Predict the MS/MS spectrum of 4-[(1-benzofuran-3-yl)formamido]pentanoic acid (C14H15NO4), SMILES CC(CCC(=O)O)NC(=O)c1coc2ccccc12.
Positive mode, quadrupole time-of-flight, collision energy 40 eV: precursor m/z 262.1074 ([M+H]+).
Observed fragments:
145.0291 → 1.000 C9H5O2+, 89.0393 → 0.154 C7H5+, 117.0344 → 0.057 C8H5O+
